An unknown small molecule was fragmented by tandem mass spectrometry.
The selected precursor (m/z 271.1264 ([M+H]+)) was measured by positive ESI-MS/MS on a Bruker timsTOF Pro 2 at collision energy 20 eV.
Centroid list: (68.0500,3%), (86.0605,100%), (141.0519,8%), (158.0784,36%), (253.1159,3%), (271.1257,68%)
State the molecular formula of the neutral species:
C13H16F2N2O2
In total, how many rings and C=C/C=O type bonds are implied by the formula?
6
Compound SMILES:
O=C(NCCc1c(F)cccc1F)C1CC(O)CN1
